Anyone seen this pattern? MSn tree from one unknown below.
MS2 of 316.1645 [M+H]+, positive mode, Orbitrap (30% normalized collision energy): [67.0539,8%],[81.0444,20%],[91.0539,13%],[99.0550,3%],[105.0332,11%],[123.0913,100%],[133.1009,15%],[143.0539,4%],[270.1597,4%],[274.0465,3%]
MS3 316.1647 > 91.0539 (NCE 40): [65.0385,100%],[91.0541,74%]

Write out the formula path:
C17H22N3O3+ -(C10H15N3O3)-> C7H7+
{"formula": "C17H21N3O3", "smiles": "CC(C)n1ccc(CN2CCOc3ccccc3C2C(=O)O)n1"}
